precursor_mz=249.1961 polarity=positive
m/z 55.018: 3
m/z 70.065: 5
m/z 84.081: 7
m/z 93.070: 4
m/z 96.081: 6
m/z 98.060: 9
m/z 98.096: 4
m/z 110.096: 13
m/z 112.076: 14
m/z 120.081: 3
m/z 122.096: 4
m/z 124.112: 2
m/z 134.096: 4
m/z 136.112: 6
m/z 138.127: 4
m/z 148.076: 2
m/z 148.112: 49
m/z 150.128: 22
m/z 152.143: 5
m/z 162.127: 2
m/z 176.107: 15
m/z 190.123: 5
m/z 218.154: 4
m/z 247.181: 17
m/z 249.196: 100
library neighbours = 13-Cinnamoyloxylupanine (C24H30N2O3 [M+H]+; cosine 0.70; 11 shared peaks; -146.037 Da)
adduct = [M+H]+
formula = C15H24N2O
precursor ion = C15H25N2O+
fragments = 176.107 C11H14NO+, 150.128 C10H16N+, 148.112 C10H14N+, 112.076 C6H10NO+, 110.096 C7H12N+
np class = Alkaloids; Lysine alkaloids; Quinolizidine alkaloids
smiles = O=C1CCCC2C3CCCN4CCCC(CN12)C34
reported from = Sophora flavescens, Sophora alopecuroides, among others
instrument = Orbitrap ID-X
collision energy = NCE 60
